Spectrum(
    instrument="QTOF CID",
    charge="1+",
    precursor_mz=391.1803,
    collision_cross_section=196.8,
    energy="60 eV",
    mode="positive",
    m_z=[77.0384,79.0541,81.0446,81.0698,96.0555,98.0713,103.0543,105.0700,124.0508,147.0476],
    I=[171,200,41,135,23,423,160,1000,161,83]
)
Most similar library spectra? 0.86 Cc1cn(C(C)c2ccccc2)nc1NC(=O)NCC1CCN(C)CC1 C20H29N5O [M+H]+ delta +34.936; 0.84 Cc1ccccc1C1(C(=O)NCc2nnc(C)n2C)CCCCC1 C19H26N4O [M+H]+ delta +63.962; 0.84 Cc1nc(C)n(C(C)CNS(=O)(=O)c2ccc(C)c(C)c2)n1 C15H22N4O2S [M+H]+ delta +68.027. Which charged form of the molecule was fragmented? [M+H]+. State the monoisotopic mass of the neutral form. 390.1726. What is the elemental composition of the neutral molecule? C19H26N4O3S. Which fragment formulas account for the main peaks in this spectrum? 105.0700 C8H9+, 98.0713 C4H8N3+, 79.0541 C6H7+. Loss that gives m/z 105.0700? C11H18N4O3S. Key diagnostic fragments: 77.0384 = phenyl. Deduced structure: Cc1cn(C(C)c2ccccc2)nc1NC(=O)NCC1CCS(=O)(=O)CC1.
